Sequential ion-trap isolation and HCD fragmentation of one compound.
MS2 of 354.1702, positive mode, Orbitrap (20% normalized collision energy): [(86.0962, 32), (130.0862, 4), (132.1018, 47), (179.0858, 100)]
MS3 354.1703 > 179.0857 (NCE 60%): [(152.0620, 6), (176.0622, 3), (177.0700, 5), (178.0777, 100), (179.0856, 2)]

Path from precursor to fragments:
C21H24NO4+ -(C7H13NO4)-> C14H11+
Which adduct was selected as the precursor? [M+H]+. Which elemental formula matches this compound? C21H23NO4. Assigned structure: CC(C)C(C(=O)O)N(C)C(=O)OCC1c2ccccc2-c2ccccc21. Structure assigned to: Fmoc-N-Me-Val-OH.
